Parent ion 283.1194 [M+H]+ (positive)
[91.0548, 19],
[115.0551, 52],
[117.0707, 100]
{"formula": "C15H14N4O2", "fragments": "117.0707 C9H9+; 115.0551 C9H7+; 91.0548 C7H7+", "smiles": "Cc1nc(Cc2noc(C3(c4ccccc4)CC3)n2)no1", "name": "3-[(5-methyl-1,2,4-oxadiazol-3-yl)methyl]-5-(1-phenylcyclopropyl)-1,2,4-oxadiazole", "instrument": "Bruker timsTOF Pro 2", "collision_energy": "40 eV", "ccs": "161.3"}
